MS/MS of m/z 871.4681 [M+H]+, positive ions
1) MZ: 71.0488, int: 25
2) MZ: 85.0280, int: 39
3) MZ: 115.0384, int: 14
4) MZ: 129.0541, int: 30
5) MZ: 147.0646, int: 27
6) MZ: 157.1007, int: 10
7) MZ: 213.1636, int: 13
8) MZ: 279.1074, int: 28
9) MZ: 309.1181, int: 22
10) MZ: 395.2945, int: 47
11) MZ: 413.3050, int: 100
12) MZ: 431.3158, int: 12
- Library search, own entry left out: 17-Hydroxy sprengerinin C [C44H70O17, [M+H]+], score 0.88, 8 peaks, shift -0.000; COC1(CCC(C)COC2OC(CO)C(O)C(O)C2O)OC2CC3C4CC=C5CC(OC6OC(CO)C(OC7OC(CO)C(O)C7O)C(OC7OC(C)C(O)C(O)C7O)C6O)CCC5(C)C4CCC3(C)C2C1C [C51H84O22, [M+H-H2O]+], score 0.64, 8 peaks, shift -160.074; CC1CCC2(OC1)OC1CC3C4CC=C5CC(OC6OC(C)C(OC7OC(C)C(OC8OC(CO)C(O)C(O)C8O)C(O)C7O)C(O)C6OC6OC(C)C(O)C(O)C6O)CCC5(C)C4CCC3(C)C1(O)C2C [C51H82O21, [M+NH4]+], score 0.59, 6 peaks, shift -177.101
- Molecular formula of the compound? C44H70O17
- Determine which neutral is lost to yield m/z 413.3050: C17H30O14
- Based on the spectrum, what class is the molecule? Lipids and lipid-like molecules > Steroids and steroid derivatives
- Classify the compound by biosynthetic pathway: Terpenoids; Steroids; Spirostane steroids
- Substructures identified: alcohol, glycoside, steroid-type tetracycle
- Candidate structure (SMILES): CC1CCC2(OC1)OC1CC3C4CC=C5CC(OC6OC(CO)C(OC7OC(CO)C(O)C7O)C(O)C6OC6OC(C)C(O)C(O)C6O)CCC5(C)C4CCC3(C)C1(O)C2C
- Name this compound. PolyphyllinH
- Which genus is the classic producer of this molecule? Paris
- MS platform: Orbitrap ID-X
- Collision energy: stepped or merged NCE 15/20/60
